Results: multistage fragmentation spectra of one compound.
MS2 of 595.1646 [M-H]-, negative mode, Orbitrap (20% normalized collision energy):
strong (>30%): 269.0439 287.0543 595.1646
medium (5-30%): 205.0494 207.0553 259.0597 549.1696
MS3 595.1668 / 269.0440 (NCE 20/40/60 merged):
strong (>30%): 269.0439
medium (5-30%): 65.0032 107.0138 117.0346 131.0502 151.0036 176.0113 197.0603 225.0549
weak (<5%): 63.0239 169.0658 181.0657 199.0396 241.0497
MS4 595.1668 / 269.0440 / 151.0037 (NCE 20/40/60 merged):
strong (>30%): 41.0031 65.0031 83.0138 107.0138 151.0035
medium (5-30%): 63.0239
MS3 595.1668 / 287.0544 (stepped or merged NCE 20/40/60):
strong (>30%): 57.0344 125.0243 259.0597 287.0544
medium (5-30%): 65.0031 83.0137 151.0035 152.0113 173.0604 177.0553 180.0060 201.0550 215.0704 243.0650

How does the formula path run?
C27H31O15-, minus C12H22O10 gives C15H9O5-, minus C8H6O gives C7H3O4-
C27H31O15-, minus C12H20O9 gives C15H11O6-
Question: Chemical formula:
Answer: C27H32O15
Question: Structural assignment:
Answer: CC1OC(OCC2OC(Oc3cc(O)cc4c3C(=O)C(O)(Cc3ccc(O)cc3)O4)C(O)C(O)C2O)C(O)C(O)C1O
